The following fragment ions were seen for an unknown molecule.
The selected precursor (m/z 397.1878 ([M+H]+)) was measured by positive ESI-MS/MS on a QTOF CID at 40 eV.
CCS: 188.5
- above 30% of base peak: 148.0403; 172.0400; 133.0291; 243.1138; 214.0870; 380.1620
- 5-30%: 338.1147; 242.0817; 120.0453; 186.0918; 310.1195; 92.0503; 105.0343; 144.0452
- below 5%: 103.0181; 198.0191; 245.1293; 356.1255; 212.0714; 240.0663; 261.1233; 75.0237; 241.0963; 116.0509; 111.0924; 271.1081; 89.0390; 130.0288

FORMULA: C21H24N4O4
SMILES: CC(C)c1cc(C(=O)N2CC3CN(C(=O)c4cccc(C(N)=O)c4)CC3C2)on1
